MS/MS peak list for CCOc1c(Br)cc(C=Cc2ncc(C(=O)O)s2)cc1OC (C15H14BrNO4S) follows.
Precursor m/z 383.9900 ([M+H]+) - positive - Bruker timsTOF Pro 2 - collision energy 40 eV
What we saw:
276.033  100.0 (C13H10NO4S+)
304.065  49.6 (C15H14NO4S+)
261.010  15.5
262.018  10.3
274.018  8.7 (C13H8NO4S+)
246.023  7.4 (C12H8NO3S+)
258.024  4.6 (C13H8NO3S+)
230.028  3.9 (C12H8NO2S+)
248.039  3.7 (C12H10NO3S+)
CCS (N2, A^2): 187.2
